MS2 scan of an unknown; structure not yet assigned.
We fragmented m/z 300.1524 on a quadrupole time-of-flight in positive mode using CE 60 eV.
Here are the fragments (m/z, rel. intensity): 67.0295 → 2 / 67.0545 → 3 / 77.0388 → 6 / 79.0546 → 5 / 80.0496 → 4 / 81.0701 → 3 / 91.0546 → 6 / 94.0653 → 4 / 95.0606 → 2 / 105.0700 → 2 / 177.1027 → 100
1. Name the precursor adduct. [M+H]+
2. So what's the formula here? C14H19F2N3O2
3. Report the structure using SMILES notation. O=C(c1cc(C2CCCCC2)n[nH]1)N1CC(O)(C(F)F)C1
